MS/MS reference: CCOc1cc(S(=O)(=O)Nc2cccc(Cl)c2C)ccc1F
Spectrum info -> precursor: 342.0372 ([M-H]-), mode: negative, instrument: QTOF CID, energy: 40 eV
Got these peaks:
(249.037 6)
(248.030 9)
(213.060 100)
(212.052 16)
(203.019 6)
(198.037 4)
(192.046 3)
(186.048 7)
(173.979 13)
(139.057 13)
(126.013 27)
(110.017 19)
